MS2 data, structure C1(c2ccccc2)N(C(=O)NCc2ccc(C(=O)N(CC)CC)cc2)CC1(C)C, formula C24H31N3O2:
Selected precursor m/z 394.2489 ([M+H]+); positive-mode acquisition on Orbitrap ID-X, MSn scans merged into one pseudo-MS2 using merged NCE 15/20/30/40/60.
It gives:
MAJOR (>30%):
89.0385 160.0393
MODERATE (5-30%):
63.0229 107.0491 233.1284
MINOR (<5%):
77.0385 91.0541 105.0698
